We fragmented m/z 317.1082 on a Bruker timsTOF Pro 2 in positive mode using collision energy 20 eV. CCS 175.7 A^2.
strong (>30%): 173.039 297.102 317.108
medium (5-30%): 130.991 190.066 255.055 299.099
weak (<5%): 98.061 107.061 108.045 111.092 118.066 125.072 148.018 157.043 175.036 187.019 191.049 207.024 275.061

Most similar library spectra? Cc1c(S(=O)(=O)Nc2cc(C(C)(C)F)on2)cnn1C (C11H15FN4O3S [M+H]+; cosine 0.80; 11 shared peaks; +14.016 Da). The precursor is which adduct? [M+H]+. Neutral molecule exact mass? 316.1005. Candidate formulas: C12H17FN4O3S (+1.2 ppm), C11H24O6S2 (-1.6 ppm), C9H15F3N4O5 (+4.6 ppm), C9H16ClF3N6O (-5.4 ppm), C9H19Cl2FN6O (+8.8 ppm); 61 CHNOPSFCl formulas within 10 ppm. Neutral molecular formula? C12H17FN4O3S. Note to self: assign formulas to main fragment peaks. 297.102 C12H17N4O3S+; 255.055 C9H11N4O3S+; 130.991 C3H3N2O2S+. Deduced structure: CC(C)n1cc(S(=O)(=O)Nc2cc(C(C)(C)F)on2)cn1.
